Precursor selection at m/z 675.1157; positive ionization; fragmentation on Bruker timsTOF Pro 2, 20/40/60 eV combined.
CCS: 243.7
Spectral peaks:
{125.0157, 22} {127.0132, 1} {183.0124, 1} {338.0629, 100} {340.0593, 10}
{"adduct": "[2M+H]+", "formula": "C16H16ClNO3S", "fragments": "125.0157 C7H6Cl+", "smiles": "c1c(C(=O)N(C)Cc2cccc(Cl)c2)cccc1S(C)(=O)=O"}
